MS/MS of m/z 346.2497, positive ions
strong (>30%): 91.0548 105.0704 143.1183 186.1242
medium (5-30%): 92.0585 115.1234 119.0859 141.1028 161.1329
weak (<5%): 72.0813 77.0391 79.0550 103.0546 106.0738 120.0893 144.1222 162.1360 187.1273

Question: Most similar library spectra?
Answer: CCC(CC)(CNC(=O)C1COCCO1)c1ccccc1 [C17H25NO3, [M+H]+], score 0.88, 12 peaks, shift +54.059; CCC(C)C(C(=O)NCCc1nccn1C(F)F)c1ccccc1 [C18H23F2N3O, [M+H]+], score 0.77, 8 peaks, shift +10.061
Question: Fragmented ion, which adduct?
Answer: [M+H]+
Question: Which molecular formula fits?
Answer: C20H31N3O2
Question: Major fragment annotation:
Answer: 186.1242 C8H16N3O2+; 161.1329 C12H17+; 143.1183 C7H15N2O+; 141.1028 C7H13N2O+; 91.0548 C7H7+
Question: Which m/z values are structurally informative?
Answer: 91.0548 = benzyl/tropylium
Question: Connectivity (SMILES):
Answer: CCC(CC)C(NC(=O)N1CCCN(CC)C(=O)C1)c1ccccc1
Question: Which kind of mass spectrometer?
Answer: Bruker timsTOF Pro 2
Question: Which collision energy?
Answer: stepped 20/40/60 eV
Question: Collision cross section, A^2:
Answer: 195.1
